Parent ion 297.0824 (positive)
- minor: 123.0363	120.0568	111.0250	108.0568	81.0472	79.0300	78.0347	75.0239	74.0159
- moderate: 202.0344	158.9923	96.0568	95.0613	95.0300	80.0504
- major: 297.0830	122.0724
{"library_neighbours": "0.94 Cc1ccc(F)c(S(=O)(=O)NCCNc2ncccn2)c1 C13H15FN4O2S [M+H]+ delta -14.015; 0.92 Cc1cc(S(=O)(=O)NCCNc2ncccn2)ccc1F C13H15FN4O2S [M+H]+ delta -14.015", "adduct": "[M+H]+", "formula": "C12H13FN4O2S", "smiles": "N(CCNS(=O)(=O)c1ccccc1F)c1ncccn1", "instrument": "Bruker timsTOF Pro 2", "collision_energy": "20/40/60 eV combined", "ccs": "158.4"}
